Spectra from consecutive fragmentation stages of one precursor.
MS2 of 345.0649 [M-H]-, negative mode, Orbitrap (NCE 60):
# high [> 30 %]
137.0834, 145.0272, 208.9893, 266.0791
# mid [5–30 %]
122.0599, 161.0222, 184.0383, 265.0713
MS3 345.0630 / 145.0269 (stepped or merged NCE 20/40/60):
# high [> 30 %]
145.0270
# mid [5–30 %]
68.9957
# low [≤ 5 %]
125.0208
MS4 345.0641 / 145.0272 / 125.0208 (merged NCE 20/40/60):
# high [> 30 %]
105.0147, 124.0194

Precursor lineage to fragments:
C13H12F3N4O2S-, minus C6H8N4O2S gives C7H4F3-, minus FH gives C7H3F2-
FORMULA	C13H13F3N4O2S
SMILES	S(=O)(=O)(Nc1cnc(N(C)C)nc1)c1cccc(C(F)(F)F)c1
